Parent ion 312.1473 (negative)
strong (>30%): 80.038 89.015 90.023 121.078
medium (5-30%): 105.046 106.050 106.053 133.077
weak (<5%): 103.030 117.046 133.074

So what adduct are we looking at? [M-H]-
Elemental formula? C16H19N5O2
Annotated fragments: 121.078 C7H9N2-; 105.046 C6H5N2-; 90.023 C5H2N2-; 89.015 C5HN2-; 80.038 C4H4N2-
Canonical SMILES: Cn1c(C#N)ccc1C(=O)NCC1CCCOC1c1ccn[nH]1
Which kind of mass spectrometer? Bruker timsTOF Pro 2
Collision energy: 60 eV
Collision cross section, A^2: 176.2
